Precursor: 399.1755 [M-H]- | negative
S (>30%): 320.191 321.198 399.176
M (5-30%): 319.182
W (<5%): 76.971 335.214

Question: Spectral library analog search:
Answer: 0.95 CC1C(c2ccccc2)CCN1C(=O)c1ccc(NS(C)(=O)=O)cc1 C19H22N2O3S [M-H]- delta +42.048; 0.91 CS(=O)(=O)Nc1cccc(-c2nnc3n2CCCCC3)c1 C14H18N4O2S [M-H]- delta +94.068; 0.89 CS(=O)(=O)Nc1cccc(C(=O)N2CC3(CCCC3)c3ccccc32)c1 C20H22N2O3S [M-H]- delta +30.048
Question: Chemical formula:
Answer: C22H28N2O3S
Question: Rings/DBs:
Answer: 10
Question: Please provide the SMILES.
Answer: Cc1ccc(CCC2CCN(C(=O)c3ccc(NS(C)(=O)=O)cc3)CC2)cc1
Question: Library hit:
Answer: N-(4-{4-[2-(4-methylphenyl)ethyl]piperidine-1-carbonyl}phenyl)methanesulfonamide
Question: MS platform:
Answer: Bruker timsTOF Pro 2
Question: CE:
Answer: 40 eV
Question: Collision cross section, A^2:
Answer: 218.1
